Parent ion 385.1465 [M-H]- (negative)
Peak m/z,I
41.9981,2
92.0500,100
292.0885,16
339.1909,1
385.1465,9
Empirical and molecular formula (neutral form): C23H19FN4O. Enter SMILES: O=C(Cc1cccnc1)NCc1cn(-c2ccccc2)nc1-c1ccc(F)cc1. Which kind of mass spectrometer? Orbitrap ID-X. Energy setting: NCE 20/60 merged.
